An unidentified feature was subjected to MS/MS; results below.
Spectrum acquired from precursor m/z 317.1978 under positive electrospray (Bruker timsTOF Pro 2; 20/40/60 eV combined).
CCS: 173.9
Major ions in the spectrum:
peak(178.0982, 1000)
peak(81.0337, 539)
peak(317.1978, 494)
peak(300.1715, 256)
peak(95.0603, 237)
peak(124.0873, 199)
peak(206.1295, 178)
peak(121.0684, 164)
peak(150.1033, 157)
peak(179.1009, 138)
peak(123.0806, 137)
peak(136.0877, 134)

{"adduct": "[M+H]+", "formula": "C17H24N4O2", "smiles": "CC(CCc1ccco1)NC1CCC(=O)NC1c1cnn(C)c1", "name": "(5R,6S)-5-{[4-(furan-2-yl)butan-2-yl]amino}-6-(1-methyl-1H-pyrazol-4-yl)piperidin-2-one"}
